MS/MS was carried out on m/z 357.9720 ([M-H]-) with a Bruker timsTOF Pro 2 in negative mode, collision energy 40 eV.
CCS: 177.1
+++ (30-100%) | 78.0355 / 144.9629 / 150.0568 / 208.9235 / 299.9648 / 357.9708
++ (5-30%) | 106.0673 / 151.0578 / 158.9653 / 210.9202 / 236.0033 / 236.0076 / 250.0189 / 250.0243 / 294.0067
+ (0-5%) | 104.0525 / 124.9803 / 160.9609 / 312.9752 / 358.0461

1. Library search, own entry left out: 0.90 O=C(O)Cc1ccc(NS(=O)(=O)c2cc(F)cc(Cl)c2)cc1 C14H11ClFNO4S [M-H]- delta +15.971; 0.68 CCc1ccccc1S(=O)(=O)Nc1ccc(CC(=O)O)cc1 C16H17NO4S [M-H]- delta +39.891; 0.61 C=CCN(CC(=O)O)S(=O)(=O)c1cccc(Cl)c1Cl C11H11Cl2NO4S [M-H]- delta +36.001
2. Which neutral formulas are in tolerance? C14H11Cl2NO4S (+1.9 ppm), C15H9ClF3NS2 (-6.8 ppm), C10H4Cl2F5N5 (+8.0 ppm); 118 CHNOPSFCl formulas within 10 ppm
3. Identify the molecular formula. C14H11Cl2NO4S
4. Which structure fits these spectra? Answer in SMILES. c1(Cl)cc(S(=O)(=O)Nc2ccc(CC(=O)O)cc2)ccc1Cl
